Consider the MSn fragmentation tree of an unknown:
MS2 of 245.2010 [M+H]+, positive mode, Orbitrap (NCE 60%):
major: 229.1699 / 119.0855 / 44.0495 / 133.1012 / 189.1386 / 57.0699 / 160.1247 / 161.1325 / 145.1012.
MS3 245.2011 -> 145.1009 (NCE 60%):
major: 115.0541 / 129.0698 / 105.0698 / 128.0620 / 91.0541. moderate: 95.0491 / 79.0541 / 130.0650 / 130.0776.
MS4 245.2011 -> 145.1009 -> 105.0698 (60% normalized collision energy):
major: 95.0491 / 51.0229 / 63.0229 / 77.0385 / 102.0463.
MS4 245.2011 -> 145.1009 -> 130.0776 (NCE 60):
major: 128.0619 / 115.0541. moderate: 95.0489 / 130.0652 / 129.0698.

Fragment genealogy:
C16H25N2+ -(C5H12N2)-> C11H13+ -(C3H4)-> C8H9+
C16H25N2+ -(C5H12N2)-> C11H13+ -(CH3)-> C10H10+
FORMULA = C16H24N2
CLASS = Phenylpropanes
SMILES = Cc1cc(C(C)(C)C)cc(C)c1CC1=NCCN1
NAME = xylometazoline
